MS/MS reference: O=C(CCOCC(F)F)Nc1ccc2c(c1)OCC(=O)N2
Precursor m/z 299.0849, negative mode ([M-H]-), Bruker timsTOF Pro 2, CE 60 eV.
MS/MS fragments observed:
**big peaks (above 30% of base peak)** 133.040	145.040	147.057	161.036
**mid-size peaks (5-30%)** 118.029	121.040	134.023	135.053	135.058	159.020	161.040	187.051
